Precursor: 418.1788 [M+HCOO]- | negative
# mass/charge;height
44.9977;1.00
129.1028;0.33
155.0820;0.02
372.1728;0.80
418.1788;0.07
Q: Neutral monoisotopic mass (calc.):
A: 373.1802
Q: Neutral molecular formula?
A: C20H24FN3O3
Q: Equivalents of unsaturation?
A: 10
Q: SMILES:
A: CCCNC(=O)C(C)NC(=O)NCc1cccc(Oc2ccccc2F)c1
Q: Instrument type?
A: Orbitrap ID-X
Q: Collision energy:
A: NCE 15
